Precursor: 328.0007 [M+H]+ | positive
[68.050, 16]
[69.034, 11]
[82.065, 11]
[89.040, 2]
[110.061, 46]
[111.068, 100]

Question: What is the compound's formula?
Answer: C13H14BrNO2S
Question: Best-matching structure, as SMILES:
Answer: O=S(Cc1cccc(Br)c1)Cc1nc(C)c(C)o1
Question: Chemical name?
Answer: 2-{[(3-bromophenyl)methanesulfinyl]methyl}-4,5-dimethyl-1,3-oxazole
Question: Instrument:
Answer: Bruker timsTOF Pro 2
Question: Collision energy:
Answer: 60 eV
Question: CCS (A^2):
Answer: 154.4
